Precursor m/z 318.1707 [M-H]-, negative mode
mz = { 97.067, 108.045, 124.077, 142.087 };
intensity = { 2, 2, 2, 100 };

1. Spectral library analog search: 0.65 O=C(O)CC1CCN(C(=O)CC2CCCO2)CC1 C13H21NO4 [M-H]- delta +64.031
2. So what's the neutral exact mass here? 319.1784
3. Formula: C18H25NO4
4. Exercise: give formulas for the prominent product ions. 142.087 C7H12NO2-
5. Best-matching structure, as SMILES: CCC(CNC(=O)C1OC(C)CC1C)(C(=O)O)c1ccccc1
6. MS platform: Bruker timsTOF Pro 2
7. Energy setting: 20 eV
8. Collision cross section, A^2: 174.1
